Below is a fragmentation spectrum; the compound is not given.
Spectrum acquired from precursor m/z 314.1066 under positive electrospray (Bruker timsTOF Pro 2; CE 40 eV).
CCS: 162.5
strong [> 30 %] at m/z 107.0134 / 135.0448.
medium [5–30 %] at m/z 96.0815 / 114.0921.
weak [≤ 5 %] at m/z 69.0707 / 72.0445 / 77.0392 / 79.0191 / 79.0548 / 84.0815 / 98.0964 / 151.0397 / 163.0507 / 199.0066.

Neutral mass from [M+H]+: 314.1066 - 1.0073 = 313.0993 Da.
43 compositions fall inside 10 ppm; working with C14H19NO5S (+3.0 ppm; RDBE 6).
The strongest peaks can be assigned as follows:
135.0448 C8H7O2+, loss of C6H13NO3S
114.0921 C6H12NO+, loss of C8H8O4S
107.0134 C6H3O2+, loss of C8H17NO3S
96.0815 C6H10N+, loss of C8H10O5S
79.0548 C6H7+, loss of C8H13NO5S
Formula C14H19NO5S - structure CC1CN(S(=O)(=O)c2cccc3c2OCCO3)CC1CO.
